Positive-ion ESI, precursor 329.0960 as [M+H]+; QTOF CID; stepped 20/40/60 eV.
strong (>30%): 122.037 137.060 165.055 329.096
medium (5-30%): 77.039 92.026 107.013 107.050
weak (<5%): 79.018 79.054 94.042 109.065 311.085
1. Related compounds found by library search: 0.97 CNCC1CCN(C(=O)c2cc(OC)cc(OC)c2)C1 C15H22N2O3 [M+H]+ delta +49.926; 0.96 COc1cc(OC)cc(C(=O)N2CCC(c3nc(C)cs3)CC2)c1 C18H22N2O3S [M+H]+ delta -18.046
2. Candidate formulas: C13H19ClF2O5 (-0.6 ppm), C9H18ClFN6O2S (+0.8 ppm), C17H16N2O3S (+1.7 ppm), C10H21N2O6PS (+8.9 ppm), C10H17FN2O9 (-9.4 ppm); 78 CHNOPSFCl formulas within 10 ppm
3. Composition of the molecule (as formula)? C17H16N2O3S
4. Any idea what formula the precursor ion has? C17H17N2O3S+
5. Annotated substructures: amide, methoxy, benzene ring, thiazole
6. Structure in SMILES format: COc1cc(OC)cc(C(=O)Nc2nc3ccc(C)cc3s2)c1
